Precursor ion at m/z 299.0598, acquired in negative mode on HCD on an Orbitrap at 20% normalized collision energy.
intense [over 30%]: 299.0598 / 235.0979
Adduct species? [M-H]-. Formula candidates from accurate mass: C13H16O6S (+1.1 ppm), C7H14F5N2O3P (+2.9 ppm), C14H12N4O2S (-3.4 ppm); 25 CHNOPSFCl formulas within 5 ppm. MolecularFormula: C14H12N4O2S. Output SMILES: N(c1ccccn1)S(=O)(=O)c1ccc(-n2cccn2)cc1.
